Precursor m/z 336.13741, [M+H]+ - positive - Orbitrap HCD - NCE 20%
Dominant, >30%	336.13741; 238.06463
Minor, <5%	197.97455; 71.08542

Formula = C16H21N3O3S
Smiles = CCC(CC)C(=O)Nc1nnc(-c2ccc(OC)c(OC)c2)s1
